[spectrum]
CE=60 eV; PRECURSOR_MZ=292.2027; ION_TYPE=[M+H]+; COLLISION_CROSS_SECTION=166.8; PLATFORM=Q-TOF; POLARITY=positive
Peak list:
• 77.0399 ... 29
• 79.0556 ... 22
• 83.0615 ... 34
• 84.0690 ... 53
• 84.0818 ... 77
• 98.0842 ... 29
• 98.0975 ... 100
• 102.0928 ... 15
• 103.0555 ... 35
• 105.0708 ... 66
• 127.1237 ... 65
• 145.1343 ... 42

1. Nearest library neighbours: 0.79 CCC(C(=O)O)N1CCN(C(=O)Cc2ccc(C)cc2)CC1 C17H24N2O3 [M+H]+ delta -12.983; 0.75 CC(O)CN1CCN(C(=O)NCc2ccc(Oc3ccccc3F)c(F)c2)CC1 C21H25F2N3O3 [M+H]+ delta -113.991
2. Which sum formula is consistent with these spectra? C16H25N3O2
3. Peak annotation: 127.1237 C7H15N2+; 105.0708 C8H9+; 98.0975 C6H12N+; 84.0818 C5H10N+; 84.0690 C4H8N2+
4. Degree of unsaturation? 6
5. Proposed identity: 4-(2-hydroxypropyl)-N-(2-phenylethyl)piperazine-1-carboxamide
6. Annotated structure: C(Cc1ccccc1)NC(=O)N1CCN(CC(C)O)CC1
